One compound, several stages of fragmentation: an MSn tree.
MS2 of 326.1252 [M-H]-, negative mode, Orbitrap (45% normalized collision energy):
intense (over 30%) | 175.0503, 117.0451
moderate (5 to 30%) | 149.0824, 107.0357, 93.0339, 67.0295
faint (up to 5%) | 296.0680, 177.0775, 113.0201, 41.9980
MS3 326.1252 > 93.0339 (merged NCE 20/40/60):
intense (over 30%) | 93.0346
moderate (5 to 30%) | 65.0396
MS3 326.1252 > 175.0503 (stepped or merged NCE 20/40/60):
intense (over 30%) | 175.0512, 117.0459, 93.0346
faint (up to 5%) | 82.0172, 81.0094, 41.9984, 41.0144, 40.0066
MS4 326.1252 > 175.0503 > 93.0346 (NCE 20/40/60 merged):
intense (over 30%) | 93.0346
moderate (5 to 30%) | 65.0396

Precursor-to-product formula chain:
C16H16N5O3- -(C10H11N5O2)-> C6H5O-
1. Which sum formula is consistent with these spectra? C16H17N5O3
2. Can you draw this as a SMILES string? CC(C)n1nccc1-c1nnc(NC(=O)COc2ccccc2)o1
